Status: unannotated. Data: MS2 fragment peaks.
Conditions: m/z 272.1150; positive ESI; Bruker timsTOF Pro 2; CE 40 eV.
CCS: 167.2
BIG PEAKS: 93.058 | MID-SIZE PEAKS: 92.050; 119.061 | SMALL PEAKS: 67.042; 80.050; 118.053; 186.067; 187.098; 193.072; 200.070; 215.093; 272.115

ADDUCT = [M+H]+
FORMULA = C13H13N5O2
SMILES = Cn1c(=O)c2c(ncn2Cc2ccncc2)n(C)c1=O
